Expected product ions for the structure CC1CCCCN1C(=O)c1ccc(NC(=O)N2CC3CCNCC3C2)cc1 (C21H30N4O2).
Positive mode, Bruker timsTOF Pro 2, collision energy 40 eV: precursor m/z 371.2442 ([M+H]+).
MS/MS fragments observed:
82.0651   15; 94.0652   17; 120.0448   46; 146.0241   97; 153.1025   76; 219.1497   50; 245.1288   100; 272.1389   17
